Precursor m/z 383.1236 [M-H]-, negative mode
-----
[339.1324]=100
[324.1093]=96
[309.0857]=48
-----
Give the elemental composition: C20H20N2O6. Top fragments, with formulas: 339.1324 C19H19N2O4-, 324.1093 C18H16N2O4-, 309.0857 C17H13N2O4-. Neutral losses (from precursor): CO2 (carbon dioxide) to 339.1324. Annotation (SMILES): COc1cc2cc(C(=O)NC(C(=O)O)c3ccccc3)[nH]c2c(OC)c1OC. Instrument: Orbitrap ID-X. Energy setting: NCE 20%.
